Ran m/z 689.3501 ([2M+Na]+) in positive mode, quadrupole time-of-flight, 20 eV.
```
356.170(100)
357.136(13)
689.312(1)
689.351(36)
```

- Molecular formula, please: C16H23N5O3
